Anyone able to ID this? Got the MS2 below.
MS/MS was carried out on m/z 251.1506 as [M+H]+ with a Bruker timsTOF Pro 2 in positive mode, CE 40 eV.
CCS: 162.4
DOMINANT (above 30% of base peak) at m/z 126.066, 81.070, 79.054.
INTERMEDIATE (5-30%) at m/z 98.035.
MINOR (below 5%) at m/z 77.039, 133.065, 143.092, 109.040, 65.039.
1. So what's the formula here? C12H18N4O2
2. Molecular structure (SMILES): c1(CCCNC(=O)C2CC3CC3C2)nc(=O)[nH][nH]1
3. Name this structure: (1R,3r,5S)-N-[3-(5-oxo-2,5-dihydro-1H-1,2,4-triazol-3-yl)propyl]bicyclo[3.1.0]hexane-3-carboxamide
